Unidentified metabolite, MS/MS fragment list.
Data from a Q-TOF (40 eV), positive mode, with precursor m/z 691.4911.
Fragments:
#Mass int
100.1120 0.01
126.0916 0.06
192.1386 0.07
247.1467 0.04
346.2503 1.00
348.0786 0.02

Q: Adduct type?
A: [2M+H]+
Q: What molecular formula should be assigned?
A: C20H31N3O2
Q: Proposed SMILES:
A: CC1CCCCN1C(=O)NCc1ccc(OC2CCN(C)CC2)cc1
